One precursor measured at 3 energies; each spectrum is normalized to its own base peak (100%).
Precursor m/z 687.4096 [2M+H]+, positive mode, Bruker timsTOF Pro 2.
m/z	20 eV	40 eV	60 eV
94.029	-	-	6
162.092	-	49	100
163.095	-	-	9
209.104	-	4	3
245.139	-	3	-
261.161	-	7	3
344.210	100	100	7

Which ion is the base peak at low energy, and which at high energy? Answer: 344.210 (C18H26N5O2+) and 162.092 (C10H12NO+), respectively.
Which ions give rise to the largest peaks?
344.210 C18H26N5O2+, 162.092 C10H12NO+
Which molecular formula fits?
C18H25N5O2
Annotation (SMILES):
n1(C)cnnc1C1CC(OC)CN1C(=O)c1cccn1C1CCCC1
